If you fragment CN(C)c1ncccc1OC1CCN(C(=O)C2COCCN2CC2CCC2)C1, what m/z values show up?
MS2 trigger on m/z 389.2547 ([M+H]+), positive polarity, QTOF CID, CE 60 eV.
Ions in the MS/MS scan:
strong (>30%): 154.123 [C9H16NO+] 86.060 [C4H8NO+]
medium (5-30%): 139.087 [C7H11N2O+] 69.070 [C5H9+]
weak (<5%): 124.063 [C6H8N2O+] 68.050 [C4H6N+]
